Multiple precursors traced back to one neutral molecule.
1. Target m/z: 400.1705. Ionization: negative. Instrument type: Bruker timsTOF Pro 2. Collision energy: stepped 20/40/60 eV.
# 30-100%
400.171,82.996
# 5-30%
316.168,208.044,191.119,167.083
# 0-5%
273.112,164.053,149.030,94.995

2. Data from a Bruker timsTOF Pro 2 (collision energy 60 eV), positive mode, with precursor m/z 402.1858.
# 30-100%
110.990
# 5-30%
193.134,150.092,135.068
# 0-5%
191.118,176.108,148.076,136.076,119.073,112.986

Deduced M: 401.1778 from 400.1705 as [M-H]-; 401.1785 from 402.1858 as [M+H]+.
{"formula": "C21H27N3O3S", "fragments": "from the [M+H]+ precursor, 193.134 C11H17N2O+, 150.092 C9H12NO+, 135.068 C8H9NO+, 119.073 C8H9N+, 110.990 C5H3OS+", "smiles": "COc1cccc(N2CCN(C(=O)C(NC(=O)c3cccs3)C(C)C)CC2)c1", "name": "N-{1-[4-(3-methoxyphenyl)piperazin-1-yl]-3-methyl-1-oxobutan-2-yl}thiophene-2-carboxamide"}
